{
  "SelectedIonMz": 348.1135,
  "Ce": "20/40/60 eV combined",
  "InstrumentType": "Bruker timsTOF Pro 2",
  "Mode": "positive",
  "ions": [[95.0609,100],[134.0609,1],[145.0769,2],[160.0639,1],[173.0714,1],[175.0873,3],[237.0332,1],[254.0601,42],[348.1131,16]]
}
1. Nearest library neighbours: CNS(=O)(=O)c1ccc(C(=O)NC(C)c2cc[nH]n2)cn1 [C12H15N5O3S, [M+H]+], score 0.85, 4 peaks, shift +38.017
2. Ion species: [M+H]+
3. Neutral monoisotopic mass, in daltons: 347.1052
4. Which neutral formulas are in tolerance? C12H15F6N3O2 (-1.8 ppm), C15H17N5O3S (+2.9 ppm), C10H17F4N5O2S (+6.7 ppm), C19H19ClFNO2 (-7.5 ppm); 82 CHNOPSFCl formulas within 10 ppm
5. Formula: C15H17N5O3S
6. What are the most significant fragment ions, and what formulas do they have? 254.0601 C10H12N3O3S+, 95.0609 C5H7N2+
7. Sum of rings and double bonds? 10
8. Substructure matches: methoxy, sulfonamide, benzene ring, imidazole, pyrazole
9. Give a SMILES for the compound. COc1ccccc1-n1cc(S(=O)(=O)NC(C)c2ncc[nH]2)cn1
